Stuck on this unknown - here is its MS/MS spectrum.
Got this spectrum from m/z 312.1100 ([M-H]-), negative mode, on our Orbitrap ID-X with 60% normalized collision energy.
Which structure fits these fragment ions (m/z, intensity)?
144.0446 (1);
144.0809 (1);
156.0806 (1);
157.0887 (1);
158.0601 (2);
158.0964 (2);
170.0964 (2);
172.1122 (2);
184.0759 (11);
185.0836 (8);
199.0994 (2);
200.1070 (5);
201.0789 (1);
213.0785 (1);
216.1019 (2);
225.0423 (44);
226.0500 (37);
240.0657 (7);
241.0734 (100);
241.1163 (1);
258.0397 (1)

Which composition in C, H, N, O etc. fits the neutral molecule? C15H15N5O3
Which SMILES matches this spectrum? CC(C)c1ccc2c(c1)c(O)c(C(=O)c1nn[nH]n1)c(=O)n2C
